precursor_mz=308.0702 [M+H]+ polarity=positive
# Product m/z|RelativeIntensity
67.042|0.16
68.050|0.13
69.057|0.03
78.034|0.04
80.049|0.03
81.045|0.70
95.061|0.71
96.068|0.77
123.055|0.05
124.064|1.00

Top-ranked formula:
C13H13N3O4S
Which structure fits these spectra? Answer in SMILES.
Cn1cccc(NS(=O)(=O)c2ccc(C(N)=O)cc2)c1=O
MS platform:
Bruker timsTOF Pro 2
Which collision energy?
60 eV
Collision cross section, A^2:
167.1
